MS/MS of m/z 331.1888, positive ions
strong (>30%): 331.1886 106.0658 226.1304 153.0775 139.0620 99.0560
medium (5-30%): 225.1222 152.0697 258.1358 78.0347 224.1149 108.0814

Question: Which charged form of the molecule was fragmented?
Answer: [M+H]+
Question: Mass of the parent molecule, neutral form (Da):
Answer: 330.1804
Question: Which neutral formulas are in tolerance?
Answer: C11H25F3N6S (+0.5 ppm), C16H22N6O2 (+3.3 ppm), C12H28ClFN4O3 (-5.7 ppm), C11H23ClN10 (+5.9 ppm); 35 CHNOPSFCl formulas within 10 ppm
Question: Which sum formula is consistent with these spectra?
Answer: C16H22N6O2
Question: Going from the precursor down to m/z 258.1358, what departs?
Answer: C3H7NO
Question: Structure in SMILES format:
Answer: CC(c1ccccn1)N1CCn2c(nn(CC(=O)N(C)C)c2=O)C1
Question: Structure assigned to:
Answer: N,N-dimethyl-2-{3-oxo-7-[1-(pyridin-2-yl)ethyl]-2H,3H,5H,6H,7H,8H-[1,2,4]triazolo[4,3-a]pyrazin-2-yl}acetamide
Question: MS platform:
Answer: Bruker timsTOF Pro 2
Question: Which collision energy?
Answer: 20/40/60 eV combined
Question: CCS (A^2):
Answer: 172.4
